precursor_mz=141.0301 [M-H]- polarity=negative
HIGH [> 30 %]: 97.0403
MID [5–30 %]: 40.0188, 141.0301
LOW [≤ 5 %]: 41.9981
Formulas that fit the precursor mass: C3H8F2N2S (-1.8 ppm), C5H6N2O3 (-3.3 ppm)
Formula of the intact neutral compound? C5H6N2O3
Output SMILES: c1(C(=O)O)cn(C)c(=O)[nH]1
Instrument: Orbitrap ID-X
CE: stepped or merged NCE 15/20/60
